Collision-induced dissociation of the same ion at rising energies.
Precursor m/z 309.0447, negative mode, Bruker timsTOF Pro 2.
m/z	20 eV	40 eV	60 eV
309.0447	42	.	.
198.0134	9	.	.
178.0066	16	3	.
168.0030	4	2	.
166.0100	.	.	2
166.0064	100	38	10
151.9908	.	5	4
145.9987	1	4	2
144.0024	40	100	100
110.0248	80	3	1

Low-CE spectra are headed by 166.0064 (C8H5ClNO-); high-CE spectra are headed by 144.0024 (C6H4ClFN-).
Q: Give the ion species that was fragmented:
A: [M-H]-
Q: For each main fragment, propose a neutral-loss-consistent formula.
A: 178.0066 C9H5ClNO-, 166.0064 C8H5ClNO-, 144.0024 C6H4ClFN-, 110.0248 C5H4NO2-
Q: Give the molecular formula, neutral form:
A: C14H12ClFN2O3
Q: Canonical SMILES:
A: O=C(CCNC(=O)c1ccco1)Nc1ccc(Cl)cc1F
